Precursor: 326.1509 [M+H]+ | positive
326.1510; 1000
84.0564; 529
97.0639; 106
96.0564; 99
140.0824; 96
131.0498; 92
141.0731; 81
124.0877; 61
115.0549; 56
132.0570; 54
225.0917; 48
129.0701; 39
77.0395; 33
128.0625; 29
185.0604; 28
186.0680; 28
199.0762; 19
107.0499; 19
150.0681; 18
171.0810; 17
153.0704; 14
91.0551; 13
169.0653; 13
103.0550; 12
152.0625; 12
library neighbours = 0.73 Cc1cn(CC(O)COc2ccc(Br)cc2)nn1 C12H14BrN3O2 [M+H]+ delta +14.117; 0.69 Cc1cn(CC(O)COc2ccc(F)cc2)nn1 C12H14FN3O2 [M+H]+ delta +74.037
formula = C18H19N3O3
smiles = O(c1ccccc1)c1ccc(OCC(O)Cn2cnc(C)n2)cc1
instrument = Bruker timsTOF Pro 2
collision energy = 20/40/60 eV combined
ccs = 188.6
